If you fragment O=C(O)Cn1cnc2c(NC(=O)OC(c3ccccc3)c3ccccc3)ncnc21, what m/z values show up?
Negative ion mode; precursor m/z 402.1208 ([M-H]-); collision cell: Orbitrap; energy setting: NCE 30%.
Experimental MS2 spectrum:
174.0411 100; 160.0257 4; 148.0621 4; 147.0542 3; 146.0465 7; 134.0464 64
